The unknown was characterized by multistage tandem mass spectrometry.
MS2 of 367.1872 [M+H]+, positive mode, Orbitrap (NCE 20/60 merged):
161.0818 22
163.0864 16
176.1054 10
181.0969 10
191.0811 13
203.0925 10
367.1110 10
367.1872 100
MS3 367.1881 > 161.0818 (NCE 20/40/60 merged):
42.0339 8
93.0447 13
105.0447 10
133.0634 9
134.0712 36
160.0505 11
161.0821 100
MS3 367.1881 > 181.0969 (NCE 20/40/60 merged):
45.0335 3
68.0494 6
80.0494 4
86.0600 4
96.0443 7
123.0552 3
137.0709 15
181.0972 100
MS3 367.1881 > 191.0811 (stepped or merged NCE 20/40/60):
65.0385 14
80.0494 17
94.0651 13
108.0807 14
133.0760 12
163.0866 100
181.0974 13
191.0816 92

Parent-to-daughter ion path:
C19H23N6O2+ -(C11H14N2O2)-> C8H9N4+
C19H23N6O2+ -(C9H12N4)-> C10H11N2O2+
{"formula": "C19H22N6O2", "smiles": "CN(C)c1nc2ccc(NC(=O)c3cncc(N4CCOCC4)c3)cc2[nH]1"}
